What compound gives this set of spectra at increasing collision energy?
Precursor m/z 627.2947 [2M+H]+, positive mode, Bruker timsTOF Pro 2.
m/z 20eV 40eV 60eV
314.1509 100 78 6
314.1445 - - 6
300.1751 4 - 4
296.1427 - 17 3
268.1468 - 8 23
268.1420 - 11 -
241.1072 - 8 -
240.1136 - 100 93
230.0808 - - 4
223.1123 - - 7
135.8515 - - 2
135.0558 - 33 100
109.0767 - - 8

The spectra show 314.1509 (C17H20N3O3+) as the strongest signal at low energy, with 135.0558 (C7H7N2O+) taking its place at high energy.
- Can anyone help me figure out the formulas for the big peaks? 314.1509 C17H20N3O3+; 268.1468 C16H18N3O+; 240.1136 C14H14N3O+; 135.0558 C7H7N2O+
- Neutral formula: C17H19N3O3
- Best-matching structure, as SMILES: CC(Cc1ccc(NC(=O)c2cnn(C3CC3)c2)cc1)C(=O)O
